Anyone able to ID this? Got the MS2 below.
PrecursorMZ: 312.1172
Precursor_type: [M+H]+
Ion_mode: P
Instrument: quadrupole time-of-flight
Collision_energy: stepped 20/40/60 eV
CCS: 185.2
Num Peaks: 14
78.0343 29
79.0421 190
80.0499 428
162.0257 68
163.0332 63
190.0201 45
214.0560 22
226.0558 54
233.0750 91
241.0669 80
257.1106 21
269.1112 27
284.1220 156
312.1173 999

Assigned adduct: [M+H]+. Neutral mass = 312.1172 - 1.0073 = 311.1099 Da.
The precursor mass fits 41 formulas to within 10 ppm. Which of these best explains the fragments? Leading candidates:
C12H20F2NO4P +0.4 ppm, 89%
C14H18FN3O2S -1.5 ppm, 88%
C11H16F3N3O4 +2.0 ppm, 96%
C17H17N3OS +2.2 ppm, 100%
C16H19ClFNO2 +3.5 ppm, 88%
In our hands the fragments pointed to C17H17N3OS: +2.2 ppm, RDBE 11.
Explaining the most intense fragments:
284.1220 C16H18N3S+, loss of carbon monoxide (CO)
233.0750 C12H13N2OS+, loss of C5H5N
190.0201 C9H6N2OS+, loss of C8H12N
163.0332 C8H7N2S+, loss of C9H11NO
162.0257 C8H6N2S+, loss of C9H12NO
80.0499 C5H6N+, loss of C12H12N2OS
79.0421 C5H5N+, loss of C12H13N2OS
Our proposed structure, C(CCC)c1ccc2nc(NC(=O)c3ccncc3)sc2c1, matches the formula C17H17N3OS.
